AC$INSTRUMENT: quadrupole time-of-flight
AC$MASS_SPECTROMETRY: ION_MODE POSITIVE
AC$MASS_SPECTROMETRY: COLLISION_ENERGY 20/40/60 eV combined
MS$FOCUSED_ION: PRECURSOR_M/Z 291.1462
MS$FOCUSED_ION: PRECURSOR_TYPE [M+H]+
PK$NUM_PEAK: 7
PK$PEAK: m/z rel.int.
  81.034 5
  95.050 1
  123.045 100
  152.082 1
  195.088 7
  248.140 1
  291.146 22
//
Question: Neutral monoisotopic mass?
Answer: 290.1379
Question: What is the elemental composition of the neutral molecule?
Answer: C14H18N4O3
Question: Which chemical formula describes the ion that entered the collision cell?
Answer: C14H19N4O3+
Question: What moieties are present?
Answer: amide, piperidine, furan
Question: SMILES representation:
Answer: c1(C(=O)N2CCCC(c3nnc(N)o3)C2)cc(C)oc1C
